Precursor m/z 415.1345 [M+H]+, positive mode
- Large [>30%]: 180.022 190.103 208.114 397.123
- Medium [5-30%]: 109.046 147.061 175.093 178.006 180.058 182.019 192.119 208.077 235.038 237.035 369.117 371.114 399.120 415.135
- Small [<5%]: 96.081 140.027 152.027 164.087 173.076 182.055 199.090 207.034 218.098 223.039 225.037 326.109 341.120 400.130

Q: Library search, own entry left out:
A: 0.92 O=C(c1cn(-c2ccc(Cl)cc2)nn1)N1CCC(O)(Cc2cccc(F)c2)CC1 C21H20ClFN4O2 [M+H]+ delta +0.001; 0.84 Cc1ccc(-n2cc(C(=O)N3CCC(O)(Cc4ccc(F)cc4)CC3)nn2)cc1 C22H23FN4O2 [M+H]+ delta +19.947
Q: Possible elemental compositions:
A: C21H20ClFN4O2 (+3.2 ppm), C12H26Cl2F2N4O5 (+5.8 ppm), C24H27ClS2 (+7.1 ppm), C16H29ClFN2O3PS (-8.9 ppm), C19H19ClF4N4 (+9.1 ppm); 210 CHNOPSFCl formulas within 10 ppm
Q: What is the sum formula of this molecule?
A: C21H20ClFN4O2
Q: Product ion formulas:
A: 397.123 C21H19ClFN4O+; 235.038 C10H8ClN4O+; 208.114 C12H15FNO+; 208.077 C11H11FNO2+; 190.103 C12H13FN+
Q: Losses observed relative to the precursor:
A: H2O (water) to 397.123
Q: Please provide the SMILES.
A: O=C(c1cn(-c2ccc(Cl)cc2)nn1)N1CCC(O)(Cc2ccc(F)cc2)CC1
Q: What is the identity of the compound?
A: 1-[1-(4-chlorophenyl)-1H-1,2,3-triazole-4-carbonyl]-4-[(4-fluorophenyl)methyl]piperidin-4-ol
Q: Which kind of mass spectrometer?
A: Bruker timsTOF Pro 2
Q: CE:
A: 20 eV
Q: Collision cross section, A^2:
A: 204.9
